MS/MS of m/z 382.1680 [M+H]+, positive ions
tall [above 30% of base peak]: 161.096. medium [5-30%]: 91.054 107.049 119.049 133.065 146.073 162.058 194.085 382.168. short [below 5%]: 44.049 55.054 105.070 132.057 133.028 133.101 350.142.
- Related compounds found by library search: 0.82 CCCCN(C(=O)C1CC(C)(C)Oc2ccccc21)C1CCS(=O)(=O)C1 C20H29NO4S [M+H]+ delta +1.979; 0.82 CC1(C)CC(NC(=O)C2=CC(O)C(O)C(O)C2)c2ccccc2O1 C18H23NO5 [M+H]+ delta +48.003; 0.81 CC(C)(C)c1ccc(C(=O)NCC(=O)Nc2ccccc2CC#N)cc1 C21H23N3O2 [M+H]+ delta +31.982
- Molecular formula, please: C19H27NO5S
- Translate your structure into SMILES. COCCN(C(=O)C1CC(C)(C)Oc2ccccc21)C1CCS(=O)(=O)C1
- Instrument: Orbitrap ID-X
- Collision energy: stepped or merged NCE 20/30/60
